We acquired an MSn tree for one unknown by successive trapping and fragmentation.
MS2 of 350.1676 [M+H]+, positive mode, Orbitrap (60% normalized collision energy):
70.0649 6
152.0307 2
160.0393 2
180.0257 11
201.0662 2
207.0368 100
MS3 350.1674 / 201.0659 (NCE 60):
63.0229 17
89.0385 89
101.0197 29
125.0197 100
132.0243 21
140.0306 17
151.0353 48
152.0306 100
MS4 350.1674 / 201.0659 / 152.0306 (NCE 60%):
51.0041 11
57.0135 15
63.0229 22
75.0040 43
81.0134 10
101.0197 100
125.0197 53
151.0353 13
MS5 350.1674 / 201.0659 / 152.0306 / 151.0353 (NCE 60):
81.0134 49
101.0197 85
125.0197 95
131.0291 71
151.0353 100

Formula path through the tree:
C18H22F2N3O2+, minus C7H13F2N gives C11H9N2O2+
formula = C18H21F2N3O2
smiles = O=C(c1cn(C(C)(C)C)nc1-c1ccc(F)cc1F)N1CC(C)(O)C1
